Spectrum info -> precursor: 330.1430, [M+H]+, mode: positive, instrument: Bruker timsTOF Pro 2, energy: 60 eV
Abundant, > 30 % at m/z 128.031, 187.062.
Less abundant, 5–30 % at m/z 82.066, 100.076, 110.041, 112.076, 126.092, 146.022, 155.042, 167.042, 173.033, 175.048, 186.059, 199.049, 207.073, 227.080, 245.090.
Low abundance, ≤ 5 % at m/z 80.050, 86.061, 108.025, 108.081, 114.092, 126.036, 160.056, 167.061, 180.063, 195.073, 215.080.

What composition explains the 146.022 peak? C6H3F3N+. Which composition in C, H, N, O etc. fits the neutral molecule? C15H18F3N3O2. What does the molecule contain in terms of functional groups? amide, aniline nitrogen, pyridine, piperidine, morpholine, trifluoromethyl. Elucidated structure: CC(=O)N1CCOC2CCN(c3ncccc3C(F)(F)F)CC21. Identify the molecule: 1-{6-[3-(trifluoromethyl)pyridin-2-yl]-octahydro-2H-pyrido[4,3-b][1,4]oxazin-4-yl}ethan-1-one.
